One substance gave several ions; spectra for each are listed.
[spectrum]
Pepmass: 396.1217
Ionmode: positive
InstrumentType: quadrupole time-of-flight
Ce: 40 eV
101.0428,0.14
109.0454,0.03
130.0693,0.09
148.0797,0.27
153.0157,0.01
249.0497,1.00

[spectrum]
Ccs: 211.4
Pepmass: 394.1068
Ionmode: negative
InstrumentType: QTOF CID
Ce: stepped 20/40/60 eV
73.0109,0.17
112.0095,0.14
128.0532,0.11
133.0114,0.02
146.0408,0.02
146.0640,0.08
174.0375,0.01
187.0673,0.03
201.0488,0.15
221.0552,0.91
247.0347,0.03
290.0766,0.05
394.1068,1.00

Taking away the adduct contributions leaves 395.1144 from 396.1217 as [M+H]+, 395.1141 from 394.1068 as [M-H]-.
Candidate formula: C18H22FN3O2S2
Which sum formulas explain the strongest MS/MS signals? from the [M+H]+ precursor, 249.0497 C12H10FN2OS+, 148.0797 C6H14NOS+, 130.0693 C6H12NS+, 109.0454 C7H6F+, 101.0428 C5H9S+
What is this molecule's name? N-{5-[(2-fluorophenyl)methyl]-4-methyl-1,3-thiazol-2-yl}-6-methyl-1-oxo-1lambda4,4-thiazepane-4-carboxamide
Give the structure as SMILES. Cc1nc(NC(=O)N2CCS(=O)CC(C)C2)sc1Cc1ccccc1F
